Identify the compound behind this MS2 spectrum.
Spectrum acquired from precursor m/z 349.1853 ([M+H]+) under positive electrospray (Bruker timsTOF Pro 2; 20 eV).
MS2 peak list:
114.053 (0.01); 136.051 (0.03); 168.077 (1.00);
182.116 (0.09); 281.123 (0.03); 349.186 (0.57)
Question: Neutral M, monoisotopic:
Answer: 348.1773
Question: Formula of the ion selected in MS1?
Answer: C15H24F3N4O2+
Question: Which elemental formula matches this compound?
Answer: C15H23F3N4O2
Question: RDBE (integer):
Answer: 5
Question: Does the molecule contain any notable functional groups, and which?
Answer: methoxy; urea; pyrazole; trifluoromethyl
Question: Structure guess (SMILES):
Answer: COCCn1cc(NC(=O)N(CCC(F)(F)F)C2CCCC2)cn1
